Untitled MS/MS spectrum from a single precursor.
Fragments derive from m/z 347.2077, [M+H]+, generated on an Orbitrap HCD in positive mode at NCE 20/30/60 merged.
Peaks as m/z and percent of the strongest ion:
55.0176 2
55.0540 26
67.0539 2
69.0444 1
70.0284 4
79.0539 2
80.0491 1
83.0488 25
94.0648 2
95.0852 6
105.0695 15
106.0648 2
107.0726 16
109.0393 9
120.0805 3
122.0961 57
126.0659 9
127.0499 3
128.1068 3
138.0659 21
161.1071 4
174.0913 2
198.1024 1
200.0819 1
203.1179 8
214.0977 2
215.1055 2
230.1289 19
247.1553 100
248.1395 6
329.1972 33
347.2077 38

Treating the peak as [M+H]+ leaves a neutral of 347.2077 - 1.0073 = 346.2004 Da.
For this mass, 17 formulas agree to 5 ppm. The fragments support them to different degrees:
C18H26N4O3 -0.2 ppm, 100%
C12H27N8O2P +2.8 ppm, 88%
C15H27FN4O4 -3.5 ppm, 95%
C11H23FN10O2 +4.3 ppm, 89%
Selected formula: C18H26N4O3 (error -0.2 ppm, RDBE 8).
Breaking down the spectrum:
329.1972 C18H25N4O2+, loss of water (H2O)
247.1553 C13H19N4O+, loss of C5H8O2
230.1289 C13H16N3O+, loss of C5H11NO2
138.0659 C6H8N3O+, loss of C12H19NO2
122.0961 C8H12N+, loss of C10H15N3O3
107.0726 C7H9N+, loss of C11H18N3O3
105.0695 C8H9+, loss of C10H18N4O3
83.0488 C5H7O+, loss of C13H20N4O2
55.0540 C4H7+, loss of C14H20N4O3
Annotation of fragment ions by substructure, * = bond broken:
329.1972 *C1(CNc2nccc(OC)n2)CC(NC(=O)C2CC2C)(C(*)(C)C)C1
138.0659 *CNc1nccc(OC)n1
83.0488 *C(=O)C1CC1C
55.0540 *C1CC1C
With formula C18H26N4O3, the structure that explains the spectrum is COc1ccnc(NCC23CC(NC(=O)C4CC4C)(C2)C(C)(C)O3)n1.
